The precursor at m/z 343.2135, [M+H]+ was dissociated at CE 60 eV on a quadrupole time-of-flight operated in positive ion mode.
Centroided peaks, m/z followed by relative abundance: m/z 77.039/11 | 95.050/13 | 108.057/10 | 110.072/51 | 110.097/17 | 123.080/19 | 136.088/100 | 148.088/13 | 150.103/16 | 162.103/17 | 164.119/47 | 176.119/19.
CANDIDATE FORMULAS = C19H26N4O2 (+1.9 ppm), C9H24F2N10O2 (+3.1 ppm), C15H22N10 (+9.7 ppm), C24H26N2 (-9.9 ppm); 35 CHNOPSFCl formulas within 10 ppm
FORMULA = C19H26N4O2
PRECURSOR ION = C19H27N4O2+
FRAGMENTS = 176.119 C10H14N3+, 164.119 C9H14N3+, 136.088 C7H10N3+, 123.080 C8H11O+, 110.072 C5H8N3+
SMILES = COc1ccccc1OCCN1CCCC(c2nnc3n2CCC3)C1
